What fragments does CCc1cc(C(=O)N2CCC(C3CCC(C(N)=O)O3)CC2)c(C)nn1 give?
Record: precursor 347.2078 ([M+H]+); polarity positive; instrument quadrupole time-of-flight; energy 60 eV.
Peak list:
• 77.0395 <30> C6H5+
• 80.0504 <6> C5H6N+
• 91.0548 <27> C7H7+
• 93.0453 <19> C5H5N2+
• 94.0531 <21> C5H6N2+
• 95.0608 <8> C5H7N2+
• 96.0448 <7> C5H6NO+
• 107.0610 <7> C6H7N2+
• 108.0687 <44> C6H8N2+
• 108.0813 <8> C7H10N+
• 121.0766 <18> C7H9N2+
• 122.0478 <6> C6H6N2O+
• 122.0845 <20> C7H10N2+
• 123.0922 <100> C7H11N2+
• 149.0718 <7> C8H9N2O+
• 151.0872 <33> C8H11N2O+
